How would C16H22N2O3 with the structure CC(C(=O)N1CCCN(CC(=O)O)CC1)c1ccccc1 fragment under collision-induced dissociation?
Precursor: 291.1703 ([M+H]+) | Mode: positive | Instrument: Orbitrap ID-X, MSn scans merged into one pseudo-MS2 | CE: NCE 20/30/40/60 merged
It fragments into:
peaks <- data.frame(mz = c(42.0338, 44.0495, 51.0229, 56.0494, 58.0651, 70.0650, 77.0385, 79.0541, 95.0491, 103.0541, 105.0697, 113.1073, 116.0706, 159.1128, 190.1227, 291.1708),
  intensity = c(5.8, 7.2, 19.5, 16.8, 26.7, 8.0, 19.7, 16.8, 16.6, 11.5, 80.0, 24.1, 5.9, 100.0, 56.2, 27.6),
  annotation = c("C2H4N+", "C2H6N+", "C4H3+", "C3H6N+", "C3H8N+", "C4H8N+", "C6H5+", "C6H7+", "C6H7O+", "C8H7+", "C8H9+", "C6H13N2+", "C5H10NO2+", "C7H15N2O2+", "C12H16NO+", "C16H23N2O3+"))
